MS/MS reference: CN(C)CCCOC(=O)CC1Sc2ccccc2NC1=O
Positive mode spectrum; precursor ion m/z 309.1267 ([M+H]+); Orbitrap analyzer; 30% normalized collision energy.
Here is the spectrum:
# LARGE
86.0963 [C5H12N+]
# MEDIUM
58.0651 [C3H8N+]; 104.1069 [C5H14NO+]; 164.0166 [C8H6NOS+]; 206.0272 [C10H8NO2S+]; 309.1272 [C15H21N2O3S+]
# SMALL
264.0693 [C13H14NO3S+]
